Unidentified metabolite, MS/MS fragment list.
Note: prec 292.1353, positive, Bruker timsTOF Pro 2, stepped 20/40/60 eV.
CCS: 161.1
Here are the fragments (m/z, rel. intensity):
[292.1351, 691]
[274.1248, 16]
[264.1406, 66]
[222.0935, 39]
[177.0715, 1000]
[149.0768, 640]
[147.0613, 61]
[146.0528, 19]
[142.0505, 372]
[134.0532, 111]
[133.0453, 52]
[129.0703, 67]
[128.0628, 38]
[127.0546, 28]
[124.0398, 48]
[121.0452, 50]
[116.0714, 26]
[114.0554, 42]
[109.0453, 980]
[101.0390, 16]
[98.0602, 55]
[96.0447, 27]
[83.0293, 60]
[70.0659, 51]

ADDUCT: [M+H]+
FORMULA: C16H18FNO3
SMILES: O=C(O)C1CCN(C(=O)C2(Cc3ccccc3F)CC2)C1
